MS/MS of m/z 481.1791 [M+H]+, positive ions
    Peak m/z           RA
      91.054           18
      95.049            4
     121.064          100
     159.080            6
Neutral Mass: 480.1719
Formula: C26H28N2O5S
Fragments: 159.080 C11H11O+; 121.064 C8H9O+; 91.054 C7H7+
Smiles: COc1cccc(CN(C(=O)c2cc(-c3ccc4c(c3)CCCC4)on2)C2CCS(=O)(=O)C2)c1
Instrument: Orbitrap ID-X
Collision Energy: stepped or merged NCE 20/30/60
